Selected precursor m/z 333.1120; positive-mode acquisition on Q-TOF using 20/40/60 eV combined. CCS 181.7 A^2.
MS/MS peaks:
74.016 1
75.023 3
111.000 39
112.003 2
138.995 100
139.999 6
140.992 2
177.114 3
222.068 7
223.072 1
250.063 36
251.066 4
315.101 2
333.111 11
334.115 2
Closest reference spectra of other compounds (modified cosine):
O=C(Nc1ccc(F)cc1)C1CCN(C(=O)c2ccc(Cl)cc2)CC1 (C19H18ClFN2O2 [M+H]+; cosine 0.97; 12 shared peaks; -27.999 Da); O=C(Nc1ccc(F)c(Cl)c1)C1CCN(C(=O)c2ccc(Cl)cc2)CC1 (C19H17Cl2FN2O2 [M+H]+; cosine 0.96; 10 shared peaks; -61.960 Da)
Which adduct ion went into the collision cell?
[M+H]+
Elemental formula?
C16H17ClN4O2
Best-matching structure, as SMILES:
O=C(Nc1cn[nH]c1)C1CCCN(C(=O)c2ccc(Cl)cc2)C1
